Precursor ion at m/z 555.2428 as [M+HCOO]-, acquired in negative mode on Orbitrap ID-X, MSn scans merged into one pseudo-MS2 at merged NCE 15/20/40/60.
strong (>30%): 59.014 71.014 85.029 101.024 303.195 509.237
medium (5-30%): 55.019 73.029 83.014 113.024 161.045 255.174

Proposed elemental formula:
C26H38O10
Functional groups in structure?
lactone; ketone; alcohol; glycoside
SMILES:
C=C1CCC2C(C)(CO)C(OC3OC(CO)C(O)C(O)C3O)CCC2(C)C1C(=O)CC1=CCOC1=O
